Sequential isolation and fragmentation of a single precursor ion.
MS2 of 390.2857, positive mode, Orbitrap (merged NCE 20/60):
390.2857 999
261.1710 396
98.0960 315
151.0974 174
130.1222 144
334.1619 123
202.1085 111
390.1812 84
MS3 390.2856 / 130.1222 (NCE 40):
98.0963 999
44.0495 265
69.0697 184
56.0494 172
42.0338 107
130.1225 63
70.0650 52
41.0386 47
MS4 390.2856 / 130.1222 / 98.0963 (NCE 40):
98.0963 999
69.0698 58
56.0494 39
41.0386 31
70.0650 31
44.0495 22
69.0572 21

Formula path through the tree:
C21H36N5O2+, minus C14H20N4O gives C7H16NO+, minus CH4O gives C6H12N+
1. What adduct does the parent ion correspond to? [M+H]+
2. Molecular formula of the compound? C21H35N5O2
3. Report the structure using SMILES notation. CCNc1cc(N2CCC(CCC(=O)N3CCC(COC)CC3)CC2)ncn1
4. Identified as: 3-{1-[6-(ETHYLAMINO)PYRIMIDIN-4-YL]PIPERIDIN-4-YL}-1-[4-(METHOXYMETHYL)PIPERIDIN-1-YL]PROPAN-1-ONE
